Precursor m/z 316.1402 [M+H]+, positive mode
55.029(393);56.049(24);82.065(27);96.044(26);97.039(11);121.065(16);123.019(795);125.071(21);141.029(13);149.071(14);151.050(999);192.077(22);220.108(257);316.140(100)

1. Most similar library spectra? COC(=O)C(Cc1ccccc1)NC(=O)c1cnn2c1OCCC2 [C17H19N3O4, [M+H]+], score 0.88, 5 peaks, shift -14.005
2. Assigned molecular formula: C15H17N5O3
3. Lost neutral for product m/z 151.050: C8H11N3O
4. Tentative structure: O=C(c1cnn2c1OCCC2)N1CCC(Oc2cccnn2)C1
5. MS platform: Orbitrap ID-X, MSn scans merged into one pseudo-MS2
6. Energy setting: NCE 20/30/40/60 merged
